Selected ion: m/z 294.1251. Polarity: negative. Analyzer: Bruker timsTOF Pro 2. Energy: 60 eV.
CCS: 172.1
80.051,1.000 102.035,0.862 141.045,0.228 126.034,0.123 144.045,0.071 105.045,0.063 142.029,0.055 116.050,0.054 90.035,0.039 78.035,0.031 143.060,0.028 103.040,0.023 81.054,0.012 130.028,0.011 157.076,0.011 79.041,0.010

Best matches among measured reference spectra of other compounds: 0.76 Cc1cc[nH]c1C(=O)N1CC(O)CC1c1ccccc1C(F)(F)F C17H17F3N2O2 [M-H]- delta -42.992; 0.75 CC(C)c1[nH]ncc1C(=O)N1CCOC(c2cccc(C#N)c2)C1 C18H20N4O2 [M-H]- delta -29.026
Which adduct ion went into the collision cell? [M-H]-
Possible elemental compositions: C17H17N3O2 (+1.0 ppm), C12H20F3N3S (-2.1 ppm), C14H21ClF3N (+3.1 ppm), C9H21N5O4S (+3.2 ppm), C11H22ClN3O4 (+8.4 ppm); 23 CHNOPSFCl formulas within 10 ppm
Best-fit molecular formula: C17H17N3O2
Which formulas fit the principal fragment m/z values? 141.045 C9H5N2-; 102.035 C7H4N-; 80.051 C5H6N-
Which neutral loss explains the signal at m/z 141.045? C8H11NO2
Does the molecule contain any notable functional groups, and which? amide; nitrile; benzene ring; morpholine
Report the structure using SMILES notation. Cc1cc[nH]c1C(=O)N1CCOC(c2cccc(C#N)c2)C1
